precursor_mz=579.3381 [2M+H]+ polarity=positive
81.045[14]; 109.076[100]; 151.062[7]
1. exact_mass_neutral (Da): 289.1651
2. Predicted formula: C13H19N7O
3. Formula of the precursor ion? C26H39N14O2+
4. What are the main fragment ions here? 151.062 C6H7N4O+; 109.076 C6H9N2+; 81.045 C4H5N2+
5. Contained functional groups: amide; pyrazole
6. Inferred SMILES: CCn1cc(CN(C)C(=O)c2nc3n(n2)CCCN3)cn1
7. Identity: N-[(1-ethyl-1H-pyrazol-4-yl)methyl]-N-methyl-4H,5H,6H,7H-[1,2,4]triazolo[1,5-a]pyrimidine-2-carboxamide
8. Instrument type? Bruker timsTOF Pro 2
9. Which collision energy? 60 eV
10. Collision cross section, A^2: 236.8
